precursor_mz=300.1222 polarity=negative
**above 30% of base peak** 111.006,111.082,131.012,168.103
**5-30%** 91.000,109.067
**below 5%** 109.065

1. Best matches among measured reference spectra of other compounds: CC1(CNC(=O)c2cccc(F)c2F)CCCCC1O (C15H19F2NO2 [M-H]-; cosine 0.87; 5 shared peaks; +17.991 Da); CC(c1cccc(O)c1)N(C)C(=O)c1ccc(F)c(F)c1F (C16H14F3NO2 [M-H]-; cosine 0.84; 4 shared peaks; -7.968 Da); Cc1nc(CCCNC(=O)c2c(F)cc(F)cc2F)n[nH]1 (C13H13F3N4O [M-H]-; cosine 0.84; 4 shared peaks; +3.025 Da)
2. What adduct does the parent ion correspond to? [M-H]-
3. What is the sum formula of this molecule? C15H18F3NO2
4. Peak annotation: 168.103 C9H14NO2-, 131.012 C6H2F3-, 111.082 C7H11O-
5. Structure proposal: CC1(CNC(=O)c2c(F)cc(F)cc2F)CCCCC1O
6. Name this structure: 2,4,6-trifluoro-N-[(2-hydroxy-1-methylcyclohexyl)methyl]benzamide
7. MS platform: Bruker timsTOF Pro 2
8. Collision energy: 20/40/60 eV combined
9. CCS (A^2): 167.8
